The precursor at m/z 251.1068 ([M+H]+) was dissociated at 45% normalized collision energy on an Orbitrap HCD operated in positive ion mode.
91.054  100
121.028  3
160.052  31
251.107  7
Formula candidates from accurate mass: C17H14O2 (+0.6 ppm), C9H15F5O2 (+1.2 ppm), C14H15FO3 (-4.0 ppm); 11 CHNOPSFCl formulas within 5 ppm. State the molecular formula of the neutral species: C17H14O2. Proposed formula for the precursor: C17H15O2+. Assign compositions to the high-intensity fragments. 160.052 C10H8O2+; 91.054 C7H7+. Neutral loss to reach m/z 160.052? C7H7. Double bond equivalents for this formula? 11. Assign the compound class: Organoheterocyclic compounds / Benzopyrans. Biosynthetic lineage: Polyketides / Chromanes. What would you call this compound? 2-(2-Phenylethyl)chromone. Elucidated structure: O=c1cc(CCc2ccccc2)oc2ccccc12.
